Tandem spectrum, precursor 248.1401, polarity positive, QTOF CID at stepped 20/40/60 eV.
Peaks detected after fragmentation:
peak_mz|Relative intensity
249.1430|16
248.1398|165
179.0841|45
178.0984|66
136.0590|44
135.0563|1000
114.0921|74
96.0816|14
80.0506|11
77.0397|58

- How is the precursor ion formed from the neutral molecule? [M+H]+
- Assigned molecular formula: C13H17N3O2
- Write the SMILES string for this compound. O=C(c1n[nH]c2c1CCC2)N1CCOCC12CC2
- Which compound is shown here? 4-{1H,4H,5H,6H-cyclopenta[c]pyrazole-3-carbonyl}-7-oxa-4-azaspiro[2.5]octane
